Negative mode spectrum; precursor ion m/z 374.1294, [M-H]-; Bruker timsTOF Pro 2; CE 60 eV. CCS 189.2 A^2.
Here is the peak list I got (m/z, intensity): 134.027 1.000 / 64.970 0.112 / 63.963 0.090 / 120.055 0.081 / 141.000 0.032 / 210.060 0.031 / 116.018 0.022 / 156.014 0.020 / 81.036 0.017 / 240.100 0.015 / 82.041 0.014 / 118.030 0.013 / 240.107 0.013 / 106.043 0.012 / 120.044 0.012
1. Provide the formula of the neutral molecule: C17H21N5O3S
2. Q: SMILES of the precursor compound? O=C(NC1CCc2ncnn2C1)c1cccc(S(=O)(=O)NCC2CC2)c1
